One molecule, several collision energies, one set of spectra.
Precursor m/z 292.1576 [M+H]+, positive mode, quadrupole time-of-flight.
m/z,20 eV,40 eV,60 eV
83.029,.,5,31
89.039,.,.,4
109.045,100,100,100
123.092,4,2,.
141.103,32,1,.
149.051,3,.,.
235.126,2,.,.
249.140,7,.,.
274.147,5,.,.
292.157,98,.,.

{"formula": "C14H18FN5O", "smiles": "OCC1CCN(c2nnnn2Cc2ccccc2F)CC1"}
